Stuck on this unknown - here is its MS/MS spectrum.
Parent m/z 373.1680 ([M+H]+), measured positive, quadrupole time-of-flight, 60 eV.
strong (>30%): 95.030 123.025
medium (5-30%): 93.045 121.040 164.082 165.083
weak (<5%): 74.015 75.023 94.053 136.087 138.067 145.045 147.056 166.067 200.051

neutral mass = 372.1598
fragments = 164.082 C8H10N3O+; 123.025 C7H4FO+; 121.040 C6H5N2O+; 95.030 C6H4F+; 93.045 C5H5N2+
formula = C19H21FN4O3
rdbe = 11
groups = amide, benzene ring, pyridine, aryl fluoride
smiles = CC(C)C(=O)Nc1cc(C(=O)NCCNC(=O)c2ccccc2F)ccn1
